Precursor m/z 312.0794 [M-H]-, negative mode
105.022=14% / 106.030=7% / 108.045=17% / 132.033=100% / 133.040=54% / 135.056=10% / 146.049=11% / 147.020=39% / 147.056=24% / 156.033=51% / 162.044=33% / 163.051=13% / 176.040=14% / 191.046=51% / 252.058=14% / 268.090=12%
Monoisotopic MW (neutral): 313.0863
Which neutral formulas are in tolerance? C17H16NO3P (-0.3 ppm), C18H16ClNO2 (-0.9 ppm), C16H12FN3O3 (+1.3 ppm), C16H15N3O2S (-5.8 ppm), C8H17ClFN7OS (-6.7 ppm); 54 CHNOPSFCl formulas within 10 ppm
Best-fit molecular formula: C16H12FN3O3
Double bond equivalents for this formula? 12
Connectivity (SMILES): Cn1ccc(C(=O)Nc2cc(-c3ccccc3F)no2)cc1=O
Name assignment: N-[3-(2-fluorophenyl)-1,2-oxazol-5-yl]-1-methyl-2-oxo-1,2-dihydropyridine-4-carboxamide
MS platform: Bruker timsTOF Pro 2
CE: 40 eV
Collision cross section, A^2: 175.8
